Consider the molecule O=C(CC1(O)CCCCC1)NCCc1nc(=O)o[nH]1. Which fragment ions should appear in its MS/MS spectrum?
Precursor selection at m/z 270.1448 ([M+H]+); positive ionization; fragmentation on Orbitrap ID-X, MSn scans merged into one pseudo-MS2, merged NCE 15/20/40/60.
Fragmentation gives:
* 55.054;13
* 67.054;32
* 81.070;34
* 86.071;25
* 95.085;100
* 123.080;18
* 130.061;40
* 252.134;59
